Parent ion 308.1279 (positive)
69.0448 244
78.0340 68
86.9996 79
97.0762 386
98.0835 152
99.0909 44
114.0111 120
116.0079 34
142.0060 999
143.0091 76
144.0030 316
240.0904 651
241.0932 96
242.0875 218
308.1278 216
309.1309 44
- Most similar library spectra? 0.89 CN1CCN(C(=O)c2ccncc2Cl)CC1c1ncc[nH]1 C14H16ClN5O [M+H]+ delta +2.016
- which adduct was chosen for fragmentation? [M+H]+
- What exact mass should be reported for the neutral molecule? 307.1200
- Molecular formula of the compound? C14H18ClN5O
- Molecular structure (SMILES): CN1CCN(C(=O)c2cc(Cl)cn2C)CC1c1ncc[nH]1
- MS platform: Bruker timsTOF Pro 2
- Collision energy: 20/40/60 eV combined
- CCS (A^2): 169.1
